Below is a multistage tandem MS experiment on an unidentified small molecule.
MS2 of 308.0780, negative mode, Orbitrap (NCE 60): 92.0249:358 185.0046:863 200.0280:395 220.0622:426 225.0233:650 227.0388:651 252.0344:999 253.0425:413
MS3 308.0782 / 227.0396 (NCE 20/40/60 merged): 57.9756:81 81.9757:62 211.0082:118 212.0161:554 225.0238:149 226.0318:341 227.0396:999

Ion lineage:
C13H12F2N5S-, minus C2H5F2N gives C11H7N4S-
ADDUCT: [M-H]-
FORMULA: C13H13F2N5S
SMILES: CCc1cc2c(Nc3cnn(C)c3C(F)F)ncnc2s1
